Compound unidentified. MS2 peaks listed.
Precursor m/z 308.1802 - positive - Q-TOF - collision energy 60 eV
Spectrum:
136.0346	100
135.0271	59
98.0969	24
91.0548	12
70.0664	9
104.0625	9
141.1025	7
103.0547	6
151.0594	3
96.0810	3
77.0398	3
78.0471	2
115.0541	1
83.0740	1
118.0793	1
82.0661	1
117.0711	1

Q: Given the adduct [M+H]+, what is the neutral mass? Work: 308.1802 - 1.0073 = 307.1729 Da.
Entry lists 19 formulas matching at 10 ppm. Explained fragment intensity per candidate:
C16H25N3OS +3.5 ppm, 100%
C12H25N3O6 -4.6 ppm, 85%
C13H23F2N3O3 +7.1 ppm, 91%
C15H24F3NO2 -9.7 ppm, 86%
Assigning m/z 151.0594 as C9H11S+ works for C16H25N3OS; the same peak has no subformula in C13H23F2N3O3.
Of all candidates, C16H25N3OS explains the product ions best (+3.5 ppm, RDBE 6).
Assign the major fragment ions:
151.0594 C9H11S+, loss of C7H15N3O
141.1025 C7H13N2O+, loss of C9H13NS
136.0346 C8H8S+, loss of C8H18N3O
135.0271 C8H7S+, loss of C8H19N3O
104.0625 C8H8+, loss of C8H18N3OS
103.0547 C8H7+, loss of C8H19N3OS
98.0969 C6H12N+, loss of C10H14N2OS
91.0548 C7H7+, loss of C9H19N3OS; benzyl/tropylium
70.0664 C4H8N+, loss of C12H18N2OS
The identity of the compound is CSc1ccccc1C(C)NC(=O)NC1CCN(C)CC1, formula C16H25N3OS.
The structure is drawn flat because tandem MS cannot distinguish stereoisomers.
